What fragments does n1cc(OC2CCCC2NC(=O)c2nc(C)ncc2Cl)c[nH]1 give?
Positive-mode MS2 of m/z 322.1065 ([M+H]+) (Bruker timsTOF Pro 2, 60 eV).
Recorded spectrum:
above 30% of base peak | 127.006 [C5H4ClN2+] 99.995
5-30% | 85.980 142.030 129.021 [C5H6ClN2+] 156.045
below 5% | 155.038 174.103 [C10H12N3+] 169.053 110.061 [C6H8NO+] 121.076 [C7H9N2+] 193.053
Ion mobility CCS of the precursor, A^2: 171.9
